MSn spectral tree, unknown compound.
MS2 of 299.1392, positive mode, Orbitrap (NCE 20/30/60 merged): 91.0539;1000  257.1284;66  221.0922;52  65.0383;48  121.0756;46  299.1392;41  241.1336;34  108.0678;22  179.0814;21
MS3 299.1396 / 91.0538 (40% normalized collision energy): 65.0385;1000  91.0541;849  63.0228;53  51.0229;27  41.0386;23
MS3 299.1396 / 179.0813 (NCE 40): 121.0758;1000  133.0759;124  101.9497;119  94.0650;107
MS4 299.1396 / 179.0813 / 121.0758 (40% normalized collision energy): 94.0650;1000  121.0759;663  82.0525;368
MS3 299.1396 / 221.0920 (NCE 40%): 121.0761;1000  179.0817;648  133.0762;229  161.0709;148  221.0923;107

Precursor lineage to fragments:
C17H19N2O3+, minus C10H12N2O3 gives C7H7+
C17H19N2O3+, minus C8H8O gives C9H11N2O2+, minus C2H2O2 gives C7H9N2+
C17H19N2O3+, minus C6H6 gives C11H13N2O3+
ADDUCT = [M+H]+
FORMULA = C17H18N2O3
SMILES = CC(=O)Nc1ccc(NC(=O)COCc2ccccc2)cc1
